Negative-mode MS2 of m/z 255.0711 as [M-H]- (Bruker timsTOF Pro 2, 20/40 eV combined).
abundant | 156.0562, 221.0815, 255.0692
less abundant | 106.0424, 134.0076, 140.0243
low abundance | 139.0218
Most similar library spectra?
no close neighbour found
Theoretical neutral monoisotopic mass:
256.0783
Formulas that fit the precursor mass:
C13H12N4S (+0.4 ppm), C8H15F2N2O3P (-1.8 ppm), C12H14ClFN2O (+2.0 ppm), C9H15ClF2N2O2 (-2.5 ppm), C10H18F2OS2 (+6.5 ppm); 26 CHNOPSFCl formulas within 10 ppm
From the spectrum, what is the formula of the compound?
C13H12N4S
Q: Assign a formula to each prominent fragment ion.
139.0218 C5H5N3S-, 106.0424 C5H4N3-
How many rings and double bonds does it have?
10
Which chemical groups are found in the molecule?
nitrile, thioether, benzene ring, pyrimidine
Propose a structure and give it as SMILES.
Cc1cc(N)nc(SCc2cccc(C#N)c2)n1
